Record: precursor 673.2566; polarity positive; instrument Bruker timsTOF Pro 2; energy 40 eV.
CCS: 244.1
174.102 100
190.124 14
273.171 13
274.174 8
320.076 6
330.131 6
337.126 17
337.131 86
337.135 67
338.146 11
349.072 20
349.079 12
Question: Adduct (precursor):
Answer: [2M+H]+
Question: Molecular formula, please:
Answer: C15H20N4O3S
Question: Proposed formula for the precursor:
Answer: C30H41N8O6S2+
Question: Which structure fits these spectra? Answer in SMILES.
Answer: COC1CC(c2nncn2C)N(S(=O)(=O)Cc2ccccc2)C1
